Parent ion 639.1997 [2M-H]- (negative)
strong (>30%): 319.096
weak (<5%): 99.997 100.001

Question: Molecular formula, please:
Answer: C15H17ClN4O2
Question: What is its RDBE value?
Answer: 9
Question: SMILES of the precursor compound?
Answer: O=C(NCc1ccc(N2CCOCC2)nc1)c1cc(Cl)c[nH]1
Question: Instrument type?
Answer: Bruker timsTOF Pro 2
Question: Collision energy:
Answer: stepped 20/40/60 eV
Question: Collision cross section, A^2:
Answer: 239.8
